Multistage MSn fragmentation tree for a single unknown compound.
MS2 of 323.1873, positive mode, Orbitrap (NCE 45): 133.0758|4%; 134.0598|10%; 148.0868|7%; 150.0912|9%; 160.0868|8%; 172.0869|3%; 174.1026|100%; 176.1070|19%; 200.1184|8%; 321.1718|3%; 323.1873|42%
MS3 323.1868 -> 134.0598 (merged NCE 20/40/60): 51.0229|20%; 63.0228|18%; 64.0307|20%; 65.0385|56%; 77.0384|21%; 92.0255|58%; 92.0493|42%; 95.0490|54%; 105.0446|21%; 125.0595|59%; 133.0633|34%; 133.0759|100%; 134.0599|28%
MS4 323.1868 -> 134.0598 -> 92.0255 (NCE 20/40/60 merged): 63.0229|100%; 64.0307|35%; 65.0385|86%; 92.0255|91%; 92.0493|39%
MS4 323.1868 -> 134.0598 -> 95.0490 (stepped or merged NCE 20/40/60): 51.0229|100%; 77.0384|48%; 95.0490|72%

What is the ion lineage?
C19H23N4O+ -(C11H15N3)-> C8H8NO+ -(C2H4N)-> C6H4O+
C19H23N4O+ -(C11H15N3)-> C8H8NO+ -(C2HN)-> C6H7O+
ADDUCT	[M+H]+
FORMULA	C19H22N4O
SMILES	COc1cccc(N2CCN(c3nc4ccccc4n3C)CC2)c1
